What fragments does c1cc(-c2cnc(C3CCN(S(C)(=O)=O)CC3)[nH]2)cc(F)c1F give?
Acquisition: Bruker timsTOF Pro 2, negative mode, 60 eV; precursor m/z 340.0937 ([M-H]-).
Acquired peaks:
262.117|0.58 <C14H14F2N3->, 260.101|0.15 <C14H12F2N3->, 232.071|0.11 <C12H8F2N3->, 231.074|0.12 <C13H9F2N2->, 219.074|0.13 <C12H9F2N2->, 218.067|0.26, 205.058|1.00 <C11H7F2N2->, 193.056|0.06, 192.050|0.09, 179.043|0.03 <C9H5F2N2->, 152.033|0.04, 93.997|0.07 <CH4NO2S->
